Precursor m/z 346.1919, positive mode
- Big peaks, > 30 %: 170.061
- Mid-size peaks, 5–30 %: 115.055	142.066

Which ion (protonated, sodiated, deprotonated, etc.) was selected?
[M+H]+
So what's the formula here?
C22H23N3O
Formula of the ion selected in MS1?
C22H24N3O+
Elucidated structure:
Cc1ccc2cccc(C(=O)N3CCC(Cc4ccccn4)CC3)c2n1
Name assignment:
2-methyl-8-{4-[(pyridin-2-yl)methyl]piperidine-1-carbonyl}quinoline
MS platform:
Bruker timsTOF Pro 2
CE:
40 eV
CCS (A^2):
188.6
